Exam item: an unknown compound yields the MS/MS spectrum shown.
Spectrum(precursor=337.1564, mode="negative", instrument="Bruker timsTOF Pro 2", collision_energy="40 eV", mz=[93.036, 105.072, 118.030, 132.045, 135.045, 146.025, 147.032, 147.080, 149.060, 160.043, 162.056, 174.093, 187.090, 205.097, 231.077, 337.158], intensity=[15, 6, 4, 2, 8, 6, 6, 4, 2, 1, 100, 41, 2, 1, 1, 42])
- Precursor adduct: [M-H]-
- Give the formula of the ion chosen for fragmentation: C20H21N2O3-
- What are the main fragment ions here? 174.093 C11H12NO-; 162.056 C9H8NO2-; 93.036 C6H5O-
- Suggest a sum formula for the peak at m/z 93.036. C6H5O-
- Molecular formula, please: C20H22N2O3
- double_bond_equivalents: 11
- Best-matching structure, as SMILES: Cc1cccc(C(=O)N2CCN(C(=O)c3cccc(O)c3)CC2)c1C
